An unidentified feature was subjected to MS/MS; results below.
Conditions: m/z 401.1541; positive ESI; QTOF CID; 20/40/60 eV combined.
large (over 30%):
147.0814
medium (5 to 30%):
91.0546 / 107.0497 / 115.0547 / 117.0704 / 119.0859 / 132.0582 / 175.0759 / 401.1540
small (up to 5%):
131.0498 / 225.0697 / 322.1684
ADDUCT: [M+H]+
NEUTRAL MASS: 400.1457
PRECURSOR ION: C21H25N2O4S+
FRAGMENTS: 175.0759 C11H11O2+, 147.0814 C10H11O+, 117.0704 C9H9+, 115.0547 C9H7+, 91.0546 C7H7+
DIAGNOSTIC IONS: 91.0546 = benzyl/tropylium
FORMULA: C21H24N2O4S
RDBE: 11
GROUPS: amide; methoxy; aniline nitrogen; sulfonamide; benzene ring
SMILES: COc1cccc(C2(C(=O)N3CCN(S(C)(=O)=O)c4ccccc4C3)CC2)c1
